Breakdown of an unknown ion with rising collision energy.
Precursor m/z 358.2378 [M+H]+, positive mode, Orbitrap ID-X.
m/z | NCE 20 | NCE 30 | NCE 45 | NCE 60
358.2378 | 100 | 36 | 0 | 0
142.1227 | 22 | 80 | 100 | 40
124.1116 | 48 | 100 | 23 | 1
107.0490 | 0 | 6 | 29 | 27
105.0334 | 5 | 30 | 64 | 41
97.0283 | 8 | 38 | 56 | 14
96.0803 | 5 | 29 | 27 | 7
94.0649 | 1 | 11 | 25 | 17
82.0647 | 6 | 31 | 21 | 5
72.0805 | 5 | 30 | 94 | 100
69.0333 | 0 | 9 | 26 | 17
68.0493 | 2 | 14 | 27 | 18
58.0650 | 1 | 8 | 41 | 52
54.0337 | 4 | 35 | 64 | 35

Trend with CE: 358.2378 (C22H32NO3+) dominant early, 72.0805 (C4H10N+) dominant late.
FRAGMENTS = 142.1227 C8H16NO+; 124.1116 C8H14N+; 107.0490 C7H7O+; 105.0334 C7H5O+; 97.0283 C5H5O2+; 96.0803 C6H10N+; 94.0649 C6H8N+; 82.0647 C5H8N+
FORMULA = C22H31NO3
CLASS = Benzene and substituted derivatives
SMILES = CCN(CC)CC#CCOC(=O)C(O)(c1ccccc1)C1CCCCC1
NAME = oxybutynin
